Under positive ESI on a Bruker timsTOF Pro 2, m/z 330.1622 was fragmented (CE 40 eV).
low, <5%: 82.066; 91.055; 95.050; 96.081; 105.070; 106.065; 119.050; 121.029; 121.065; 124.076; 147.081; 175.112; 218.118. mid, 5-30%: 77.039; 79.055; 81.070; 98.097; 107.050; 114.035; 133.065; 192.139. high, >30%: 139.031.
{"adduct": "[M+H]+", "neutral_mass": "329.1540", "precursor_ion": "C18H21FN3O2+", "fragments": "192.139 C12H18NO+; 139.031 C6H4FN2O+; 121.065 C8H9O+; 107.050 C7H7O+; 98.097 C6H12N+; 81.070 C6H9+; 77.039 C6H5+", "diagnostic_ions": "77.039 = phenyl", "formula": "C18H20FN3O2", "rdbe": "10", "groups": "urea, benzene ring, pyridine, piperidine, aryl fluoride", "smiles": "N1(C(=O)Nc2ccncc2F)CCC(COc2ccccc2)CC1"}
